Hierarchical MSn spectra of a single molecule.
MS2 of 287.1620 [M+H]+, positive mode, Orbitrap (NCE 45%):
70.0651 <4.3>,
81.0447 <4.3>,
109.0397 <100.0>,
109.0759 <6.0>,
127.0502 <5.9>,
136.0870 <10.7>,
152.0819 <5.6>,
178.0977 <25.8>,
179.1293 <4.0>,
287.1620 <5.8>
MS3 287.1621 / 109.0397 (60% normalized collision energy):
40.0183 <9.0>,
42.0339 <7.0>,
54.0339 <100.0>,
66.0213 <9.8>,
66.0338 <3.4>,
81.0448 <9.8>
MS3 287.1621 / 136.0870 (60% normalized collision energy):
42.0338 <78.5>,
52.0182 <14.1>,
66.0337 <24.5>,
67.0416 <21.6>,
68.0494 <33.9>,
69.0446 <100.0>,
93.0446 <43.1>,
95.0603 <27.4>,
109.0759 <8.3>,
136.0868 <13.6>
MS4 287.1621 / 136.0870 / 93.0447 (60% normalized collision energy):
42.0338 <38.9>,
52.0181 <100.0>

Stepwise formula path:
C14H19N6O+, minus C9H14N4 gives C5H5N2O+
C14H19N6O+, minus C7H9N3O gives C7H10N3+, minus C2H5N gives C5H5N2+
Q: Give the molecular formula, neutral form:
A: C14H18N6O
Q: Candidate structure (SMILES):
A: Cc1nccc(N2CCN(C(=O)c3cncn3C)CC2)n1
